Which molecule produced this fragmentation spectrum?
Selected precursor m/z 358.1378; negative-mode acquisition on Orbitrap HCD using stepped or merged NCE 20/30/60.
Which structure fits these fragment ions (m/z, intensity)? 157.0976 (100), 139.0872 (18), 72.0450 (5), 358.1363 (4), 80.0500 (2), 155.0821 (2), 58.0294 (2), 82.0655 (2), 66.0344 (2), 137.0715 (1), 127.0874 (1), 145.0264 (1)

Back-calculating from [M-H]-, 358.1378 + 1.0073 yields a neutral mass of 359.1451 Da.
Formula: C16H20F3N3O3, -1.7 ppm, RDBE 7 (one of 38 candidates at 5 ppm).
Top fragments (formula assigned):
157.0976 C7H13N2O2-, loss of C9H6F3NO
139.0872 C7H11N2O-, loss of C9H8F3NO2
72.0450 C3H6NO-, loss of C13H13F3N2O2
Explained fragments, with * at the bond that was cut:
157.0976 *N1CC(O)C(CC(=O)NC)C1
139.0872 *C1CN(*)CC1CC(=O)NC
72.0450 *CC(=O)NC
This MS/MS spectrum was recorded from CNC(=O)CC1CN(C(=O)NCc2cccc(C(F)(F)F)c2)CC1O, which has the formula C16H20F3N3O3.
